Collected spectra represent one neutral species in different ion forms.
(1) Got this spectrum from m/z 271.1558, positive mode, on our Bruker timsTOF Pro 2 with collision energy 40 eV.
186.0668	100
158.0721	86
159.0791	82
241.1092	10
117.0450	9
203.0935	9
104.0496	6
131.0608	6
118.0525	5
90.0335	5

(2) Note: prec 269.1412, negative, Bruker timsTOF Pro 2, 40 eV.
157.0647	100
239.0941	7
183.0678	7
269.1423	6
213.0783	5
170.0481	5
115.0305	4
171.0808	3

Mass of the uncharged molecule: 270.1485 from 271.1558 as [M+H]+; 270.1485 from 269.1412 as [M-H]-.
Which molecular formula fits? C15H18N4O
Assign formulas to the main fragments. from the [M-H]- precursor, 239.0941 C13H11N4O-; 213.0783 C11H9N4O-; 183.0678 C10H7N4-; 170.0481 C10H6N2O-; 157.0647 C11H9O-
SMILES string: Cc1nnc(-c2ccc(C(=O)NC3CC3(C)C)cc2)[nH]1
